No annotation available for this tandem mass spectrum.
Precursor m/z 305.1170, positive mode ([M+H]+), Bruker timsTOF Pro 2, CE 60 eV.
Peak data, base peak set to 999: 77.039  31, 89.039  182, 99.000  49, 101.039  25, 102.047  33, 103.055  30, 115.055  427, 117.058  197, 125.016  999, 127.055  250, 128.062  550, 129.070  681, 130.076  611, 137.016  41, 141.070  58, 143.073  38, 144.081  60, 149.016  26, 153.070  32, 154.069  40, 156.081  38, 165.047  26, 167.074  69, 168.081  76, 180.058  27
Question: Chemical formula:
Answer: C15H17ClN4O
Question: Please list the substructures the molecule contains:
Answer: amide, benzene ring, pyrrolidine, aryl chloride
Question: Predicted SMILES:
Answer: CCn1nncc1C(=O)N1CCCC1c1ccccc1Cl
Question: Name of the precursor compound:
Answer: 5-[2-(2-chlorophenyl)pyrrolidine-1-carbonyl]-1-ethyl-1H-1,2,3-triazole
